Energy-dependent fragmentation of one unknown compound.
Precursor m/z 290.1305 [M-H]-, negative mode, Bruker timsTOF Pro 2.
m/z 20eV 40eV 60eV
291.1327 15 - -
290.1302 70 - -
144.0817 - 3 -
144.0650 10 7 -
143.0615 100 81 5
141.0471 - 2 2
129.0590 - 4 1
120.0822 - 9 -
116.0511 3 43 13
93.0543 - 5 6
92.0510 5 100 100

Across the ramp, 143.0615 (C9H7N2-) is the base peak at the low end and 92.0510 (C6H6N-) at the high end.
Fragments: 143.0615 C9H7N2-; 116.0511 C8H6N-; 92.0510 C6H6N-
Formula: C18H17N3O
Smiles: CCc1ccccc1NC(=O)c1cnn(-c2ccccc2)c1
Name: N-(2-ethylphenyl)-1-phenyl-1H-pyrazole-4-carboxamide
